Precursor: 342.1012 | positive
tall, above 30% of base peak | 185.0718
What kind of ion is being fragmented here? [M+H]+. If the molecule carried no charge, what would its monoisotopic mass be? 341.0931. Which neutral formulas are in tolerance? C9H18F3NO9 (+1.6 ppm), C11H15F4N5OS (+1.7 ppm), C18H16ClN3O2 (+2.4 ppm), C13H17Cl2N7 (+4.9 ppm), C12H23NO6S2 (-8.1 ppm); 79 CHNOPSFCl formulas within 10 ppm. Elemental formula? C18H16ClN3O2. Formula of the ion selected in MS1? C18H17ClN3O2+. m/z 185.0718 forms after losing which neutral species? C7H8ClNO. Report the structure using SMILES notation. COc1ccc(Cl)c(NC(=O)c2nn(-c3ccccc3)cc2C)c1. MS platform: Bruker timsTOF Pro 2. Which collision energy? 20 eV. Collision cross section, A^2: 181.0.
